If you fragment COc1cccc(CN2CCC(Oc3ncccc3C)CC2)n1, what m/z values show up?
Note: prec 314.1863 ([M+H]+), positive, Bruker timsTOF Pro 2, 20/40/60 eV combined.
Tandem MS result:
(205.1347,100) / (122.0605,40) / (151.0870,12) / (77.0392,6) / (94.0656,4) / (92.0500,4) / (107.0370,4) / (79.0547,3) / (79.0422,3) / (314.1864,3) / (176.1063,2)
